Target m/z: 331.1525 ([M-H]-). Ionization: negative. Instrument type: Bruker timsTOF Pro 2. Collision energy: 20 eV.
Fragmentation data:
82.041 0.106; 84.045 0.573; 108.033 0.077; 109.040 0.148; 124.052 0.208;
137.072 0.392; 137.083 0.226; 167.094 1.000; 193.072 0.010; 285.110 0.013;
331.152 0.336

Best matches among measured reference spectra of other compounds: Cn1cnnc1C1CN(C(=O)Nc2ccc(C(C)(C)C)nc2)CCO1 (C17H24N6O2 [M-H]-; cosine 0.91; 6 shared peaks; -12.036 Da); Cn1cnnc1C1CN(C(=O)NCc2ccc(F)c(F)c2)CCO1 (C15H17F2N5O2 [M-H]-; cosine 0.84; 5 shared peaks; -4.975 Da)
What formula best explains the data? C15H20N6O3
Parent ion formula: C15H19N6O3-
Key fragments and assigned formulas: 167.094 C7H11N4O-; 137.083 C6H9N4-; 137.072 C7H9N2O-; 124.052 C5H6N3O-; 109.040 C5H5N2O-; 84.045 C4H6NO-; 82.041 C3H4N3-
Unsaturation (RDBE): 9
Write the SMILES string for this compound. CCOc1ncccc1NC(=O)N1CCOC(c2nncn2C)C1
What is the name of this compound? N-(2-ethoxypyridin-3-yl)-2-(4-methyl-4H-1,2,4-triazol-3-yl)morpholine-4-carboxamide
